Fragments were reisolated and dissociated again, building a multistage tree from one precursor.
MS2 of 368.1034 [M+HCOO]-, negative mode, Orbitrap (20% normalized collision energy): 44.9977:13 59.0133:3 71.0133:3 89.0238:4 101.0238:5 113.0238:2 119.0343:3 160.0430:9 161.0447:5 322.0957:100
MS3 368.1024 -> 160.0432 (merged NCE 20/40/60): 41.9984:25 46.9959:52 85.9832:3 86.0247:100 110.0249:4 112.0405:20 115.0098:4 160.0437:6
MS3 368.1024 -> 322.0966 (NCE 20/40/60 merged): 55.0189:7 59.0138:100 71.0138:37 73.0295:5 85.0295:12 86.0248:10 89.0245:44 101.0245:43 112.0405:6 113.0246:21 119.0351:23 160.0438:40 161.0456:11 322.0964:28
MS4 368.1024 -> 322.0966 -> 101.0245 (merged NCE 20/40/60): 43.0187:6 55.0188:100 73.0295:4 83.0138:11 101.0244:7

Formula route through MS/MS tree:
C13H22NO9S- -(C7H12O7)-> C6H10NO2S-
C13H22NO9S- -(CH2O2)-> C12H20NO7S- -(C8H15NO4S)-> C4H5O3-
{"formula": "C12H21NO7S", "smiles": "CSC=CC(=O)NCCOC1OC(CO)C(O)C(O)C1O", "name": "Entadamide-a-beta-d-glucopyranoside", "main_family": "Fabaceae"}
